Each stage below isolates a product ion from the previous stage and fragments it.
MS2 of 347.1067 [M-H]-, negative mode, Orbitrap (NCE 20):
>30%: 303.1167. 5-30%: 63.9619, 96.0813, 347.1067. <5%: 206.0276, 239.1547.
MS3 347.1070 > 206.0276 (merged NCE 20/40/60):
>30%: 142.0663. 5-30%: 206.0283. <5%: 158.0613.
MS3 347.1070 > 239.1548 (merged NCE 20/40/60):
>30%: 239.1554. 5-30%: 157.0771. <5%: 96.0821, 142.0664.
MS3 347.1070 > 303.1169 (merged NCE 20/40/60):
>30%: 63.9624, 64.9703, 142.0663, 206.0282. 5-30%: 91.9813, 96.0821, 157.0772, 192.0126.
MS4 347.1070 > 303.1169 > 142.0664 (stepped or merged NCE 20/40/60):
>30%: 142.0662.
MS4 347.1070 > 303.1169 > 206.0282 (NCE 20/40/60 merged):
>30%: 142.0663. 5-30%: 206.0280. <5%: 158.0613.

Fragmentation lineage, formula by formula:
C17H19N2O4S- -(C7H11NO2)-> C10H8NO2S-
C17H19N2O4S- -(CO2)-> C16H19N2O2S- -(C6H11NO2S)-> C10H8N-
C17H19N2O4S- -(CO2)-> C16H19N2O2S- -(C6H11N)-> C10H8NO2S-
FORMULA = C17H20N2O4S
SMILES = CCC1C(C(=O)O)CCN1S(=O)(=O)c1c(C)ccc2cccnc12
